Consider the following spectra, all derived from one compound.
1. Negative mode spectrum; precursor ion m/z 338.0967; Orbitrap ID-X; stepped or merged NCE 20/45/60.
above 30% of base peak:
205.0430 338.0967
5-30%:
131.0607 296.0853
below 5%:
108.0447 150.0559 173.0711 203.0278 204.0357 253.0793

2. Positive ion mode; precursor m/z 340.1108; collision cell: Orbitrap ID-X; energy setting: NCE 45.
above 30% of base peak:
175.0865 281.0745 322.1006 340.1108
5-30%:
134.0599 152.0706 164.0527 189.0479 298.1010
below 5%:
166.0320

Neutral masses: 339.1040 from 338.0967 as [M-H]-, 339.1035 from 340.1108 as [M+H]+.
formula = C18H17N3O2S
fragments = from the [M+H]+ precursor, 322.1006 C18H16N3OS+; 298.1010 C16H16N3OS+; 281.0745 C16H13N2OS+; 189.0479 C10H9N2S+; 134.0599 C8H8NO+
smiles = O=C(C)Nc1cccc(Oc2nc(C)nc3sc4c(c23)CCC4)c1
name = N-{3-[(2-methyl-6,7-dihydro-5H-cyclopenta[4,5]thieno[2,3-d]pyrimidin-4-yl)oxy]phenyl}acetamide
